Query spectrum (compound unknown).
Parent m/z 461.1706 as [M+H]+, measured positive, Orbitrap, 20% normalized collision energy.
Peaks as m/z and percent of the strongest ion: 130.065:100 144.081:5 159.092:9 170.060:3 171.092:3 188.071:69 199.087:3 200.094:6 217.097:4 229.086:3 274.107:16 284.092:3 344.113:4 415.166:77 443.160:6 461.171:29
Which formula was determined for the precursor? C26H25N2O6+. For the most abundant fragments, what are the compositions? 443.160 C26H23N2O5+; 415.166 C25H23N2O4+; 274.107 C15H16NO4+; 200.094 C12H12N2O+; 188.071 C11H10NO2+; 159.092 C10H11N2+; 144.081 C10H10N+; 130.065 C9H8N+. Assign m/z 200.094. C12H12N2O+. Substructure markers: 159.092 = tryptophan immonium; 130.065 = indolylmethyl (quinolinium). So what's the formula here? C26H24N2O6. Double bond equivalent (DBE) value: 16. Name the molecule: EiM07-17170. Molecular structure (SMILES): Cc1c(OCC(=O)NC(Cc2c[nH]c3ccccc23)C(=O)O)ccc2c3c(c(=O)oc12)CCC3.
